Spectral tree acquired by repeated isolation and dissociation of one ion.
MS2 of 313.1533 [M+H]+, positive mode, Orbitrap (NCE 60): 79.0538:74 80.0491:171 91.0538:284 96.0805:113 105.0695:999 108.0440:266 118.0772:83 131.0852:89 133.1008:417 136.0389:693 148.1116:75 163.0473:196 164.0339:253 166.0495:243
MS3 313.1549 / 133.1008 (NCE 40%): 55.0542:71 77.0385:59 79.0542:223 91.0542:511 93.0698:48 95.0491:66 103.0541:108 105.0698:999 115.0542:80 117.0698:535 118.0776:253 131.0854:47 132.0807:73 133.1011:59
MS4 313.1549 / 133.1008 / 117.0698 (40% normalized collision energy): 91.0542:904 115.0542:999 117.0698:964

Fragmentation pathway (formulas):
C18H21N2O3+, minus C8H8N2O3 gives C10H13+, minus CH4 gives C9H9+
FORMULA: C18H20N2O3
SMILES: Cc1ncc(C(=O)O)cc1C(=O)NCc1ccc(C(C)C)cc1
